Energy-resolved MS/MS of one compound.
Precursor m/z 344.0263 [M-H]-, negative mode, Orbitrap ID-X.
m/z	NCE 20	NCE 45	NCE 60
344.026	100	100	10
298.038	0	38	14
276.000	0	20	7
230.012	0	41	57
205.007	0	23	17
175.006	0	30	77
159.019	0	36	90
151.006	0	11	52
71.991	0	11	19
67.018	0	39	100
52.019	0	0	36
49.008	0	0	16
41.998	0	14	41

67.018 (C4H3O-) becomes the base peak at high energy, while 344.026 (C16H11ClN3O2S-) holds that role at low energy.
Fragmentation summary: 298.038 C15H9ClN3O2-, 276.000 C12H7ClN3OS-, 230.012 C11H5ClN3O-, 205.007 C9H5N2O2S-, 175.006 C9H4ClN2-, 159.019 C8H3N2O2-, 67.018 C4H3O-, 49.008 C4H-
MolecularFormula: C16H12ClN3O2S
2D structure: O=C(Nc1c2c(nn1-c1cccc(Cl)c1)CSC2)c1ccco1
